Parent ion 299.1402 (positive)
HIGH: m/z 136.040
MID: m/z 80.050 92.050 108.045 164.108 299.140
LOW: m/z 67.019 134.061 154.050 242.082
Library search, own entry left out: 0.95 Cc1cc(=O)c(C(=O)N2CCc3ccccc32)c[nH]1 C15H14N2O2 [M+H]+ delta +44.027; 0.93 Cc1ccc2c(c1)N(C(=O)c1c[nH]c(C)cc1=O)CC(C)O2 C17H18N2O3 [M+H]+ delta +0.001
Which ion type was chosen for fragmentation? [M+H-H2O]+
Composition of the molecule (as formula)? C17H20N2O4
Exercise: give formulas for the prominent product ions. 136.040 C7H6NO2+; 92.050 C6H6N+; 80.050 C5H6N+
Going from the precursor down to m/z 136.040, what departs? C10H13NO
Best-matching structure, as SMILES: CC(C)Oc1cncc(C(=O)N2CCOC(c3ccco3)C2)c1
Instrument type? Bruker timsTOF Pro 2
CE: 20/40/60 eV combined
Collision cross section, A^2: 170.4
